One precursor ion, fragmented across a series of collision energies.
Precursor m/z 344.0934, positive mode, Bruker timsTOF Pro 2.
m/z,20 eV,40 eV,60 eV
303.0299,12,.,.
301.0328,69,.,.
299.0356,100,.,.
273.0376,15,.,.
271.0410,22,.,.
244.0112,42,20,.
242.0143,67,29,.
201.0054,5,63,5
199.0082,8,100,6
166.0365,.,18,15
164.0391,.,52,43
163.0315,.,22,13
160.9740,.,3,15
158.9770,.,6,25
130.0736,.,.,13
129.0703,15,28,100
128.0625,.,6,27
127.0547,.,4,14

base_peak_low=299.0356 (C13H13Cl2N2O2+); base_peak_high=129.0703 (C10H9+)
The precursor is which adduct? [M+H]+
Exercise: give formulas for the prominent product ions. 299.0356 C13H13Cl2N2O2+, 271.0410 C12H13Cl2N2O+, 242.0143 C11H10Cl2NO+, 199.0082 C10H9Cl2+, 164.0391 C10H9Cl+, 163.0315 C10H8Cl+, 158.9770 C7H5Cl2+, 129.0703 C10H9+
Elemental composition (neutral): C15H19Cl2N3O2
Structure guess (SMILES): CN(C)C(=O)CNC(=O)N1CCCC1c1ccc(Cl)c(Cl)c1
